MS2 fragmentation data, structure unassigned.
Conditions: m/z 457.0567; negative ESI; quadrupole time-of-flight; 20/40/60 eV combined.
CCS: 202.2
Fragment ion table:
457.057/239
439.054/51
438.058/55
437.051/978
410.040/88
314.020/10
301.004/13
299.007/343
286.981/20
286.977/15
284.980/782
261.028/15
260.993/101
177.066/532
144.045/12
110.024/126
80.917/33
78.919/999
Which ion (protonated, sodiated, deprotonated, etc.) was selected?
[M-H]-
Anyone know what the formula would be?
C22H20BrFN2O3
Proposed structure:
c1cc(Br)cc(F)c1C(NC(=O)CCCNC(=O)c1ccco1)c1ccccc1
